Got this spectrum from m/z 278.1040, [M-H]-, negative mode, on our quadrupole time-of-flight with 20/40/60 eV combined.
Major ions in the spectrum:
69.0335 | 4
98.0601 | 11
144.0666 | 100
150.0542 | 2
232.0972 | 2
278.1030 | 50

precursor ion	C14H16NO5-
fragments	144.0666 C6H10NO3-; 98.0601 C5H8NO-; 69.0335 C4H5O-
formula	C14H17NO5
rdbe	7
name	4-hydroxy-1-[2-(4-hydroxyphenyl)acetyl]piperidine-4-carboxylic acid
smiles	O=C(Cc1ccc(O)cc1)N1CCC(O)(C(=O)O)CC1
